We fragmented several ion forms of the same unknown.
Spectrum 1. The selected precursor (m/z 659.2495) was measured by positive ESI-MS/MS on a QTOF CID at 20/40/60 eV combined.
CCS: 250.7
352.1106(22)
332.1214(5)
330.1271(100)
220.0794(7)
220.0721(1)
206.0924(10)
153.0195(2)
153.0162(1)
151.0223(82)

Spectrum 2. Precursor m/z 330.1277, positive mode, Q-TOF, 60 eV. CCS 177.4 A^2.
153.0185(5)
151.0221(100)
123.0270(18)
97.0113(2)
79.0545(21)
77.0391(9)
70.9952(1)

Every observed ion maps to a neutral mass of 329.1211 from 659.2495 as [2M+H]+; 329.1204 from 330.1277 as [M+H]+.
Give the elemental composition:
C17H19N3O2S
For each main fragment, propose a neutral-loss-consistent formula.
from the [M+H]+ precursor, 151.0221 C8H7OS+, 123.0270 C7H7S+
Which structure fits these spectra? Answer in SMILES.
O=C(c1cc2c(s1)CCC2)N1CCCC1c1noc(C2CC2)n1
